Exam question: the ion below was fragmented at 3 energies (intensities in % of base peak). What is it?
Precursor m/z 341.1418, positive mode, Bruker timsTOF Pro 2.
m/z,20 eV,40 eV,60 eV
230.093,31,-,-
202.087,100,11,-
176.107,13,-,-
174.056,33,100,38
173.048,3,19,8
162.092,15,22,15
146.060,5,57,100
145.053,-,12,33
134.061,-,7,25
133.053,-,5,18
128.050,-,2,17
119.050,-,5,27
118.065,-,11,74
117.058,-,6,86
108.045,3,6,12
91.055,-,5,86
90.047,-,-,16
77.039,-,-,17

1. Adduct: [M+H]+
2. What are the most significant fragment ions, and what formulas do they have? 230.093 C12H12N3O2+; 119.050 C8H7O+; 91.055 C7H7+; 77.039 C6H5+
3. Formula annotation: C18H17FN4O2
4. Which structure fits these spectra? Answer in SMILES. CCOc1ccc(-n2nnc(C(=O)Nc3ccc(F)cc3)c2C)cc1
